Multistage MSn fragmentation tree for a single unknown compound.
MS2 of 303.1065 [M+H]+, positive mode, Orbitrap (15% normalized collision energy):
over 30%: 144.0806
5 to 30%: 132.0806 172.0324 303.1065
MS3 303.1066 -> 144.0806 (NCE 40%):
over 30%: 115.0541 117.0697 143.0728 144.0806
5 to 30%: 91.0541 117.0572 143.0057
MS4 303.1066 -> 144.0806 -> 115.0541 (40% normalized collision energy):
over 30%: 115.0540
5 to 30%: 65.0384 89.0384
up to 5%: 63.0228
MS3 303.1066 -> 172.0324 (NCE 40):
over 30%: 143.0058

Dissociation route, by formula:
C17H17ClFN2+ -(C7H7ClFN)-> C10H10N+ -(CH3N)-> C9H7+
C17H17ClFN2+ -(C9H9N)-> C8H8ClFN+
{"formula": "C17H16ClFN2", "name": "N-(2-chloro-6-fluorobenzyl)-2-(1H-indol-3-yl)ethanamine", "smiles": "Fc1cccc(Cl)c1CNCCc1c[nH]c2ccccc12"}
